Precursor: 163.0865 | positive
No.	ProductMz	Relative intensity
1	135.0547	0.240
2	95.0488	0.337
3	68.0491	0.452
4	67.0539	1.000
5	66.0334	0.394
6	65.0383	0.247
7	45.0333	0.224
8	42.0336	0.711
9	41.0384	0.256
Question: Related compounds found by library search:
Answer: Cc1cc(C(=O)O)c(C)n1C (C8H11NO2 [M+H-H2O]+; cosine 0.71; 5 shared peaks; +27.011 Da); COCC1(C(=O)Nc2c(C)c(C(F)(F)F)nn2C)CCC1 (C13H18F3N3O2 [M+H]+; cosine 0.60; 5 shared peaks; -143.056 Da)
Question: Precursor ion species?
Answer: [M+H-H2O]+
Question: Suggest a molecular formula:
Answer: C9H12N2O2
Question: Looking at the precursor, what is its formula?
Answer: C9H11N2O+
Question: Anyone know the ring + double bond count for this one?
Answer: 5
Question: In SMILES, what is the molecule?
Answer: C(=O)(O)c1nn(C)c2c1CCCC2
Question: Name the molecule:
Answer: 1-METHYL-4,5,6,7-TETRAHYDRO-1H-INDAZOLE-3-CARBOXYLIC ACID
Question: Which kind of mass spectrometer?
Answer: Orbitrap ID-X
Question: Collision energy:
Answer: NCE 60%
